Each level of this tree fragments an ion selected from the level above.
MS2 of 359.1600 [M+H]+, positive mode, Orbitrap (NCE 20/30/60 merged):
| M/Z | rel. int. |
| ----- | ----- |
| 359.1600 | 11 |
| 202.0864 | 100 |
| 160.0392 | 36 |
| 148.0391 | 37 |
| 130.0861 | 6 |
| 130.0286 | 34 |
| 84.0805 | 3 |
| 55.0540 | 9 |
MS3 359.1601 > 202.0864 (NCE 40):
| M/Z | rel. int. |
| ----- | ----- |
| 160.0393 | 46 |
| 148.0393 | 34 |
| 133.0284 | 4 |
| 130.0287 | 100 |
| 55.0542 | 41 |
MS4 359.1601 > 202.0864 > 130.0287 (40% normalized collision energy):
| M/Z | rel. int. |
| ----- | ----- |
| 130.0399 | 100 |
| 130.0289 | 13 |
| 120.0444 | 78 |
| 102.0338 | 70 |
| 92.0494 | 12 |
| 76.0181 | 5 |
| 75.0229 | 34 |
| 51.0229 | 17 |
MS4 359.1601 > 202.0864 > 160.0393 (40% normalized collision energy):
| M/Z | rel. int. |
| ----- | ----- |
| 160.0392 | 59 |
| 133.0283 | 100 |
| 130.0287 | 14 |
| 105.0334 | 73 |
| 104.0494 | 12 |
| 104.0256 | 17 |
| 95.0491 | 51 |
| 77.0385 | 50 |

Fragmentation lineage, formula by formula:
C19H23N2O5+ -(C7H11NO3)-> C12H12NO2+ -(C4H8O)-> C8H4NO+
C19H23N2O5+ -(C7H11NO3)-> C12H12NO2+ -(C3H6)-> C9H6NO2+
FORMULA	C19H22N2O5
SMILES	CC(C)C(C(=O)N1CCC(C)(C(=O)O)C1)N1C(=O)c2ccccc2C1=O
